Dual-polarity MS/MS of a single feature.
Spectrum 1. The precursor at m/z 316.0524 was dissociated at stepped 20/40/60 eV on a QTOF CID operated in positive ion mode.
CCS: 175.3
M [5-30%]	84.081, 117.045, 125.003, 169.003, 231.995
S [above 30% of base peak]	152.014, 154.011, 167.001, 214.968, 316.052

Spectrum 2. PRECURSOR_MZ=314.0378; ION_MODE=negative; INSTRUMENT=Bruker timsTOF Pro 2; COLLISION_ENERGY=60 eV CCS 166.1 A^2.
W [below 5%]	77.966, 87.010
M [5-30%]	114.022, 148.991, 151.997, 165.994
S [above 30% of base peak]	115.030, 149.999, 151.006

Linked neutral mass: 315.0451 from 316.0524 as [M+H]+, 315.0451 from 314.0378 as [M-H]-
1. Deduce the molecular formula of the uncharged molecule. C12H14ClN3O3S
2. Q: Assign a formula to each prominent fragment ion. from the [M-H]- precursor, 151.006 C7H4ClN2-, 148.991 C7H2ClN2-, 115.030 C7H3N2-
3. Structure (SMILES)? S(=O)(=O)(NC1CC(C)(O)C1)c1c[nH]c2ncc(Cl)cc12
